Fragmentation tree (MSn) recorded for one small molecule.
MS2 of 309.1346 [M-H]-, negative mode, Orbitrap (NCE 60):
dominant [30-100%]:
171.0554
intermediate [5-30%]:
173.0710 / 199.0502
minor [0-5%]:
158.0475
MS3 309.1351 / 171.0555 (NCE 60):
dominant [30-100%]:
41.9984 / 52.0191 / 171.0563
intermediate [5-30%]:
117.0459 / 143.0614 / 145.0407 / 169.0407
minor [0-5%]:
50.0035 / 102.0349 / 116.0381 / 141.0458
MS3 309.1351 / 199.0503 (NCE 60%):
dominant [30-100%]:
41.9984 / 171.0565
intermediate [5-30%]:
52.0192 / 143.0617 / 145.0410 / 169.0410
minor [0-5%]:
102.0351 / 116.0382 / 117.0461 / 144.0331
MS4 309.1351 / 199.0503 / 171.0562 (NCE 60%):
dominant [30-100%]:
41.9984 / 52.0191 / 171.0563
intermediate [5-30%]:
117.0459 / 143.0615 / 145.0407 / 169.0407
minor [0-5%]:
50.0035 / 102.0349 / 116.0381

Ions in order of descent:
C17H17N4O2-, minus C7H10N2O gives C10H7N2O-
C17H17N4O2-, minus C6H10N2 gives C11H7N2O2-, minus CO gives C10H7N2O-
1. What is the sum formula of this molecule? C17H18N4O2
2. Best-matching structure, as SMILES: Cn1cccc1CNC(=O)CCc1nc(=O)c2ccccc2[nH]1
